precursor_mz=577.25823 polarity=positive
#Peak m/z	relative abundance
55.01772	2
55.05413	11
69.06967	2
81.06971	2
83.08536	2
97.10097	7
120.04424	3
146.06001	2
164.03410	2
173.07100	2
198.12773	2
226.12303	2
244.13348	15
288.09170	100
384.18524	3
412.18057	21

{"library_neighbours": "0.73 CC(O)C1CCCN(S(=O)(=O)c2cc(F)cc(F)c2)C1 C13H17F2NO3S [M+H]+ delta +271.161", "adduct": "[M+H]+", "neutral_mass": "576.2519", "formula": "C30H36N6O4S", "fragments": "288.09170 C13H14N5OS+, 244.13348 C15H18NO2+, 120.04424 C7H6NO+, 97.10097 C7H13+, 55.05413 C4H7+", "smiles": "c1cccc2c(Cc3nnc(SCCCCCCCC(=O)Nc4cccc(C(=O)OCC)c4)n3C)nn(C)c(=O)c12", "name": "IL-15-IN-1", "instrument": "Orbitrap ID-X", "collision_energy": "NCE 45%"}
